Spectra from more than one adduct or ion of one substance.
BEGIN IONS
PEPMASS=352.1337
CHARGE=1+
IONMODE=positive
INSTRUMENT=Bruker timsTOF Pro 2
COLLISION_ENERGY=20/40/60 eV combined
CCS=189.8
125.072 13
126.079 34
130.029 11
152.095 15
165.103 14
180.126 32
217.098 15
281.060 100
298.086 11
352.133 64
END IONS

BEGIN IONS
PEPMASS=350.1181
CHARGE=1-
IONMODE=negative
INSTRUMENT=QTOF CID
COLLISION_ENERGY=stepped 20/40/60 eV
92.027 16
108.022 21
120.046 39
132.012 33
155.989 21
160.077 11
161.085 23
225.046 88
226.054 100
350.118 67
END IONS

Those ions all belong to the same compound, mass 351.1264 from 352.1337 as [M+H]+, 351.1254 from 350.1181 as [M-H]-.
Q: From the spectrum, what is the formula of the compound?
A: C16H21N3O4S
Q: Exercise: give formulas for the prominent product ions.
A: from the [M+H]+ precursor, 298.086 C12H16N3O4S+; 281.060 C12H13N2O4S+; 217.098 C12H13N2O2+; 126.079 C6H10N2O+; 125.072 C6H9N2O+
Q: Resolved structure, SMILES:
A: CC(C)c1nnc(COc2ccc(S(=O)(=O)NCC3CC3)cc2)o1
